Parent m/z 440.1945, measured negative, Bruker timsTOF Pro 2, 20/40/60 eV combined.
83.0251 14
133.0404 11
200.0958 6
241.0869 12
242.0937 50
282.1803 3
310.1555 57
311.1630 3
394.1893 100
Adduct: [M+HCOO]-
Formula: C21H25N5O3
Rdbe: 12
Groups: amide, benzene ring, imidazole
Smiles: Cc1nc(C2(NC(=O)c3ccc4c(c3)[nH]c(=O)n4C3CCCC3)CCCC2)no1
